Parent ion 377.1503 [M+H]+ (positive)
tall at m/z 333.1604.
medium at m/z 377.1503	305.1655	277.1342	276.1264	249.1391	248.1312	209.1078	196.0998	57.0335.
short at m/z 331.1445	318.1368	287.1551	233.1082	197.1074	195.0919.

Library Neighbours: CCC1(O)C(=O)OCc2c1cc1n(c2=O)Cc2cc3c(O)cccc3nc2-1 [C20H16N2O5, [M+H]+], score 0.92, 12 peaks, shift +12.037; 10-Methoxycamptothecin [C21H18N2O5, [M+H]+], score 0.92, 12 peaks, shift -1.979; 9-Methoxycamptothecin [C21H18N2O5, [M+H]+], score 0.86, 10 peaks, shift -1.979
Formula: C22H20N2O4
Class: Alkaloids and derivatives > Camptothecins
Groups: lactone, alcohol, benzene ring, pyridine
Smiles: CCc1c2c(nc3ccccc13)-c1cc3c(c(=O)n1C2)COC(=O)C3(O)CC
Name: 7-Ethylcamptothecin
Instrument: Orbitrap ID-X
Collision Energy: NCE 45
